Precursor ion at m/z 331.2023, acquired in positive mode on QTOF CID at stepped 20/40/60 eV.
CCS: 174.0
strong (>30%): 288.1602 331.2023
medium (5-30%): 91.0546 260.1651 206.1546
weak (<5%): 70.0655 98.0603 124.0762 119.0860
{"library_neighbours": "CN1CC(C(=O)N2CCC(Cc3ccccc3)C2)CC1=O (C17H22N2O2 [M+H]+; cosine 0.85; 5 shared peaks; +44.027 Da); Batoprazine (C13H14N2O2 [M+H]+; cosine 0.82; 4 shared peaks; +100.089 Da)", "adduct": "[M+H]+", "formula": "C19H26N2O3", "fragments": "288.1602 C17H22NO3+; 260.1651 C16H22NO2+; 206.1546 C13H20NO+; 91.0546 C7H7+; 70.0655 C4H8N+", "diagnostic_ions": "91.0546 = benzyl/tropylium; 70.0655 = pyrrolinium (proline/pyrrolidine immonium)", "groups": "amide; lactam; benzene ring; pyrrolidine", "smiles": "CN1CC(C(=O)N2CCC(OCCCc3ccccc3)C2)CC1=O"}
